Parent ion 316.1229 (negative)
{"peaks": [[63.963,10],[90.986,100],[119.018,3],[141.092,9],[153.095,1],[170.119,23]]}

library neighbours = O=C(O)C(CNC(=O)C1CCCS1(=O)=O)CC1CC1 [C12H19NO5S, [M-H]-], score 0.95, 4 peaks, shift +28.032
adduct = [M-H]-
candidate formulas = C14H23NO5S (+1.5 ppm), C10H22F2N3O4P (-4.5 ppm), C12H20ClF4N3 (+6.3 ppm), C10H23NO10 (-6.4 ppm), C12H22F3NO3S (+9.2 ppm); 43 CHNOPSFCl formulas within 10 ppm
formula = C14H23NO5S
fragments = 170.119 C9H16NO2-; 141.092 C8H13O2-; 90.986 C2H3O2S-; 63.963 O2S-
smiles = O=C(O)C(CNC(=O)C1CCCS1(=O)=O)C1CCCCC1
instrument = Bruker timsTOF Pro 2
collision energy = 60 eV
ccs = 175.4
